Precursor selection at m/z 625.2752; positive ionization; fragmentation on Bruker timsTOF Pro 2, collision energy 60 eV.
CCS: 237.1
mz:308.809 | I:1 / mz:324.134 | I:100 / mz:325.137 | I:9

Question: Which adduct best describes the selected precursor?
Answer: [2M+Na]+
Question: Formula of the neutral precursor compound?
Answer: C16H19N3O3
